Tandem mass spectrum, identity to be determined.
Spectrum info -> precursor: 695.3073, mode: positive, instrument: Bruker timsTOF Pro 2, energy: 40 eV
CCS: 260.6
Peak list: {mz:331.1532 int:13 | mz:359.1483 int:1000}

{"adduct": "[2M+Na]+", "formula": "C19H20N4O2", "smiles": "Cc1ccc(-c2cc(C(=O)N3CCCC3Cn3cccn3)on2)cc1"}
